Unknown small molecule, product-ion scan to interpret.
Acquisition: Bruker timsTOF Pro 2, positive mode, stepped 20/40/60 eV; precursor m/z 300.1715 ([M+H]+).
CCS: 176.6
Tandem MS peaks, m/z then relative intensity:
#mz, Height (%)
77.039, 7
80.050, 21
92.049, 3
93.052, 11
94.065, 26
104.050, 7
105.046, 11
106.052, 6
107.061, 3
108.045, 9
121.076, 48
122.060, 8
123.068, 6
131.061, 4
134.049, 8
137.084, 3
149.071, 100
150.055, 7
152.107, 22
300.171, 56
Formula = C17H21N3O2
Groups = amide; benzene ring; pyrazole
Smiles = CCOc1ccccc1N(C)C(=O)C1CC1c1cnn(C)c1
